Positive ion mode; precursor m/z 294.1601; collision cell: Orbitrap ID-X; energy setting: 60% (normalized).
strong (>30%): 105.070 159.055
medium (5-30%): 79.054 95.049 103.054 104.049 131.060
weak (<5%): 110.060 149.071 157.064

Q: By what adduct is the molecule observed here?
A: [M+H]+
Q: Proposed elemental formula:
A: C18H19N3O
Q: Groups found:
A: amide, benzene ring, pyridine, pyrazole
Q: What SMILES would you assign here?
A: Cc1cccc(CN(C)C(=O)c2cnn3ccc(C)cc23)c1
